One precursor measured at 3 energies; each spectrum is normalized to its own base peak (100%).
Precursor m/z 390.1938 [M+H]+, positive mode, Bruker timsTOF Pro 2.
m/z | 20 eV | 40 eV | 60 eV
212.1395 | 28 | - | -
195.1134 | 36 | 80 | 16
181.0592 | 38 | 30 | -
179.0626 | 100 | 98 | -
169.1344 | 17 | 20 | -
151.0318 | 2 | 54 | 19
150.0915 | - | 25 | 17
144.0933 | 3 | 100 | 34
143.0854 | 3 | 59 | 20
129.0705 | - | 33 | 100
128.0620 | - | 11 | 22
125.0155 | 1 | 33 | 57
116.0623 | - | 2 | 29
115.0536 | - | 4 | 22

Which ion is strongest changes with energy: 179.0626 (C11H12Cl+) at the low end, 129.0705 (C10H9+) at the high end.
Which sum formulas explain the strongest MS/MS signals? 212.1395 C10H18N3O2+, 195.1134 C10H15N2O2+, 179.0626 C11H12Cl+, 169.1344 C9H17N2O+, 151.0318 C9H8Cl+, 150.0915 C9H12NO+, 144.0933 C11H12+, 143.0854 C11H11+
Identify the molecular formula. C21H28ClN3O2
Molecular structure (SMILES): C1CCN(C(=O)NC(c2ccc(Cl)cc2)C2CC2C)C(C2CNC(=O)C2)C1
What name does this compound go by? N-[(4-chlorophenyl)(2-methylcyclopropyl)methyl]-2-(5-oxopyrrolidin-3-yl)piperidine-1-carboxamide
